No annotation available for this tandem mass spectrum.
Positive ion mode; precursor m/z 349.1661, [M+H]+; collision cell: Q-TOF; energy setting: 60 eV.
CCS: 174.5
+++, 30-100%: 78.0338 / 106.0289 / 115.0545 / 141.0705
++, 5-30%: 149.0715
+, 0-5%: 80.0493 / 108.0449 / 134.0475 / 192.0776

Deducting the [M+H]+ adduct from the precursor gives 349.1661 - 1.0073 = 348.1588 Da.
Mass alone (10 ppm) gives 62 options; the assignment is C20H20N4O2, error +0.6 ppm, RDBE 13.
Top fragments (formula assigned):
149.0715 C8H9N2O+, loss of C12H12N2O
141.0705 C11H9+, loss of C9H12N4O2
106.0289 C6H4NO+, loss of C14H17N3O
78.0338 C5H4N+, loss of C15H17N3O2
Fragment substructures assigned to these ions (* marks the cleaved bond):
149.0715 *CCNC(=O)c1cccnc1
141.0705 *Cc1ccc2ccccc2c1
106.0289 *C(=O)c1cccnc1
78.0338 *c1cccnc1
Output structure O=C(NCCNC(=O)c1cccnc1)NCc1ccc2ccccc2c1, formula C20H20N4O2.
